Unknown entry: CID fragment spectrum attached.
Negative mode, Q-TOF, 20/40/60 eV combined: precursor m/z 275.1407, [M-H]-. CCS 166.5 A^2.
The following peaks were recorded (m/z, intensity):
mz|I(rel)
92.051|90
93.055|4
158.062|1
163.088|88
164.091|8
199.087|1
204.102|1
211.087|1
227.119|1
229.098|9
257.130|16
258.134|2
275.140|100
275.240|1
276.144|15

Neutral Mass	276.1474
Fragments	257.130 C15H17N2O2-, 229.098 C13H13N2O2-, 163.088 C9H11N2O-, 92.051 C6H6N-
Neutral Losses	H2O (water) to 257.130
Formula	C15H20N2O3
Rdbe	7
Smiles	CCNC(=O)c1ccccc1NC(=O)C1CCOCC1
